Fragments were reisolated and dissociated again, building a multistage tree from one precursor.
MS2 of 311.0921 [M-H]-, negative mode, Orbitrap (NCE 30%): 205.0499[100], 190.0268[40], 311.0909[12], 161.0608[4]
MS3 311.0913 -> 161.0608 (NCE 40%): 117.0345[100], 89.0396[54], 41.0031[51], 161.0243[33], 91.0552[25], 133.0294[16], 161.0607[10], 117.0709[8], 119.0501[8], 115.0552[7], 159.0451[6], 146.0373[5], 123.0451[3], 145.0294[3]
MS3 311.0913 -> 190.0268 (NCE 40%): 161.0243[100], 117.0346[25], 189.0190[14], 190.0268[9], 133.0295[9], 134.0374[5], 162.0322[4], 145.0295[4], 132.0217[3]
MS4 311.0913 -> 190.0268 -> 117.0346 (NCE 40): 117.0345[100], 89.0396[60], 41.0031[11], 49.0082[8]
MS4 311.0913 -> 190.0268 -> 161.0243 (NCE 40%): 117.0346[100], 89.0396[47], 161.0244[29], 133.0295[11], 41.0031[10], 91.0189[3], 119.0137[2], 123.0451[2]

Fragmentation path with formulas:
C18H15O5- -(C8H6O3)-> C10H9O2-
C18H15O5- -(C8H9O)-> C10H6O4- -(C2HO3)-> C8H5O-
C18H15O5- -(C8H9O)-> C10H6O4- -(CHO)-> C9H5O3-
So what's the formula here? C18H16O5. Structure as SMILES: COc1ccc(C2=CC(=O)OC2Cc2ccc(O)cc2)c(O)c1. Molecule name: Puerol B.
